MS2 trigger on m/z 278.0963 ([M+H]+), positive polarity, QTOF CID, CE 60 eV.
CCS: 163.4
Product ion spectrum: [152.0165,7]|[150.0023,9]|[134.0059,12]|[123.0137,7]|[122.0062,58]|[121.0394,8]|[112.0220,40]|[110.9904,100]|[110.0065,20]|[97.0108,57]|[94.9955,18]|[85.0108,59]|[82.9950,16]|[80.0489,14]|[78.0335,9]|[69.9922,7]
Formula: C13H15N3O2S
Smiles: N(C(=O)N(C)CC1CC1)c1cc(-c2cccs2)on1
Name: 3-(cyclopropylmethyl)-3-methyl-1-[5-(thiophen-2-yl)-1,2-oxazol-3-yl]urea
